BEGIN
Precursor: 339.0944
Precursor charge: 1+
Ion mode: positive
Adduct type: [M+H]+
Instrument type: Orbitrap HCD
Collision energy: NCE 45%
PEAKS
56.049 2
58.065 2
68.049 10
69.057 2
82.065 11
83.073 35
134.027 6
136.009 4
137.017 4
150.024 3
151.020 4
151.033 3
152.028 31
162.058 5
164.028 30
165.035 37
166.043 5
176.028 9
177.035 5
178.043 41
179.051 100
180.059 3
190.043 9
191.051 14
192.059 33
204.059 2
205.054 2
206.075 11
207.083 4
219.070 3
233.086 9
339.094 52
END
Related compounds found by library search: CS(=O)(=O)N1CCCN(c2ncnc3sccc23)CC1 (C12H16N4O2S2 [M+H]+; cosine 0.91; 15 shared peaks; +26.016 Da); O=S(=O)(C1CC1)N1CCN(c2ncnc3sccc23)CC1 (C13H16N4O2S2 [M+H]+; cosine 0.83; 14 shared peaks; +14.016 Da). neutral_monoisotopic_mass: 338.0871. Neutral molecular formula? C14H18N4O2S2. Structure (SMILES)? O=S(=O)(C1CC1)N1CCCN(c2ncnc3sccc23)CC1.
